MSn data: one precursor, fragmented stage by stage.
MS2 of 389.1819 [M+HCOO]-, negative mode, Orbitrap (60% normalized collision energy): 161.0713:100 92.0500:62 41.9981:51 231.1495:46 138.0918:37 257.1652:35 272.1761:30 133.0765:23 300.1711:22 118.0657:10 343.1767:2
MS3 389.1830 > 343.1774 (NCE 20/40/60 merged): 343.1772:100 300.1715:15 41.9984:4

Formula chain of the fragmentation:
C19H25N4O5- -(CH2O2)-> C18H23N4O3-
FORMULA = C18H24N4O3
SMILES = N1C(=O)NC(C)(c2cccc(NC(=O)CCC3CCNCC3)c2)C1=O
